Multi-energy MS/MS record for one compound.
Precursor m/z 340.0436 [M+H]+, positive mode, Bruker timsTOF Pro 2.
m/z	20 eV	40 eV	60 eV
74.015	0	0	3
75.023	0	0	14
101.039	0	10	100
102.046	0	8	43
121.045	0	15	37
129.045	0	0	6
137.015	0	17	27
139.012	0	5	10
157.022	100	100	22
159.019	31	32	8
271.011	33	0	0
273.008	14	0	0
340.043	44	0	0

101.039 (C8H5+) becomes the base peak at high energy, while 157.022 (C8H7ClF+) holds that role at low energy.
- Which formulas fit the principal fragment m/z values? 271.011 C11H9ClFN2OS+, 157.022 C8H7ClF+, 137.015 C8H6Cl+, 121.045 C8H6F+, 101.039 C8H5+, 75.023 C6H3+
- So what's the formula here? C13H11ClFN5OS
- Tentative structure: Fc1cccc(Cl)c1CCSc1nnc(Cn2cncn2)o1
- Name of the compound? 2-{[2-(2-chloro-6-fluorophenyl)ethyl]sulfanyl}-5-[(1H-1,2,4-triazol-1-yl)methyl]-1,3,4-oxadiazole
